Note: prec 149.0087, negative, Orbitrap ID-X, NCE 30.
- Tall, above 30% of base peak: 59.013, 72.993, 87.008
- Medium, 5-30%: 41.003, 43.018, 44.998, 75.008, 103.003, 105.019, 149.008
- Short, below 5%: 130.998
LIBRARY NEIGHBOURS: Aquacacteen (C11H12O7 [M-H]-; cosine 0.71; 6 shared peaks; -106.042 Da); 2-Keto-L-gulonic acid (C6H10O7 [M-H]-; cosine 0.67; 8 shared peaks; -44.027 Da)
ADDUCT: [M-H]-
NEUTRAL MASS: 150.0164
CANDIDATE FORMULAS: C4H6O6 (-3.1 ppm)
FORMULA: C4H6O6
FRAGMENTS: 105.019 C3H5O4-, 87.008 C3H3O3-, 75.008 C2H3O3-, 72.993 C2HO3-, 59.013 C2H3O2-, 44.998 CHO2-, 43.018 C2H3O-, 41.003 C2HO-
NP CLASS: Fatty acids; Fatty Acids and Conjugates
SMILES: O=C(O)C(O)C(O)C(=O)O
NAME: Tartaric acid
